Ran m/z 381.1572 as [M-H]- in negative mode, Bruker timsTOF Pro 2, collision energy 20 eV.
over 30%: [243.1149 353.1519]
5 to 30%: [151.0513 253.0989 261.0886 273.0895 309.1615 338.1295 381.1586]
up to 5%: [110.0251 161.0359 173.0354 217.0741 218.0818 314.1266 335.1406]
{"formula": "C20H22N4O4", "fragments": "353.1519 C20H21N2O4-, 338.1295 C19H18N2O4-, 273.0895 C14H13N2O4-, 253.0989 C15H13N2O2-, 243.1149 C14H15N2O2-", "neutral_losses": "N2 (nitrogen) to 353.1519", "groups": "amide; imide; phenol; benzene ring; alkyne", "smiles": "C#CCCC1(CCNC(=O)c2ccc(N3C(=O)CC(C)(C)C3=O)cc2O)N=N1", "name": "N-{2-[3-(but-3-yn-1-yl)-3H-diazirin-3-yl]ethyl}-4-(3,3-dimethyl-2,5-dioxopyrrolidin-1-yl)-2-hydroxybenzamide"}
